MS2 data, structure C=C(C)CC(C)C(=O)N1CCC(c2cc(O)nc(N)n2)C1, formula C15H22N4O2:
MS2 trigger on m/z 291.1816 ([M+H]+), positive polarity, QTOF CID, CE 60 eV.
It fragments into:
152.083 59 C7H10N3O+
150.068 2 C7H8N3O+
122.061 2 C7H8NO+
110.060 100 C6H8NO+
108.045 12 C6H6NO+
94.066 3 C6H8N+
83.086 5 C6H11+
82.066 5 C5H8N+
80.050 4 C5H6N+
Collision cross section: 165.2
